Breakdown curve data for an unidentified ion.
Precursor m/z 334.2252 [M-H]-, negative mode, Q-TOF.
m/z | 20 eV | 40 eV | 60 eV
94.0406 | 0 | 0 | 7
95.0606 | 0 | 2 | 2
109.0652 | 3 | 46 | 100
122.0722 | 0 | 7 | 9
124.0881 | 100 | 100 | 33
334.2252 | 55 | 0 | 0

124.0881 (C6H10N3-) dominates at low energy and 109.0652 (C7H9O-) at high energy.
- Determine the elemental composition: C17H29N5O2
- Structure, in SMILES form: CCc1cc(NC(=O)NC2CCN(CC3CCOC3)CC2)n(C)n1
